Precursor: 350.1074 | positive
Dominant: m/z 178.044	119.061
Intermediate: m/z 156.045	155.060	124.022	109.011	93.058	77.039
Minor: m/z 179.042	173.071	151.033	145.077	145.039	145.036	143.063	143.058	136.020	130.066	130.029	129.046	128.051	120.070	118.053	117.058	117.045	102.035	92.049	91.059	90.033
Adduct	[M+H]+
Formula	C18H15N5OS
Precursor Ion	C18H16N5OS+
Diagnostic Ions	77.039 = phenyl
Smiles	N#Cc1ccccc1NC(=O)CCSc1nncn1-c1ccccc1
Name	N-(2-cyanophenyl)-3-[(4-phenyl-4H-1,2,4-triazol-3-yl)sulfanyl]propanamide
Instrument	Bruker timsTOF Pro 2
Collision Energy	60 eV
Ccs	174.1
